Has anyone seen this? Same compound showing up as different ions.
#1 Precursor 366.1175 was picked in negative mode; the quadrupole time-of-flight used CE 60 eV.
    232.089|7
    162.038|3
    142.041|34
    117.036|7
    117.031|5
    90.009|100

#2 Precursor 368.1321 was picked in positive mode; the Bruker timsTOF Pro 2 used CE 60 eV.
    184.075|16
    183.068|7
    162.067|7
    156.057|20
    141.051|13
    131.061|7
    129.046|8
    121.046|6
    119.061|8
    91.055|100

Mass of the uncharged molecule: 367.1248 from 366.1175 as [M-H]-; 367.1248 from 368.1321 as [M+H]+.
- Proposed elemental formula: C19H15F2N5O
- Annotate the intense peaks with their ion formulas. from the [M+H]+ precursor, 141.051 C8H7F2+
- Tentative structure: N#Cc1cnn(-c2ccc(C(=O)NC(c3ccccc3)C(F)F)cc2)c1N
- Compound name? 4-(5-amino-4-cyano-1H-pyrazol-1-yl)-N-(2,2-difluoro-1-phenylethyl)benzamide
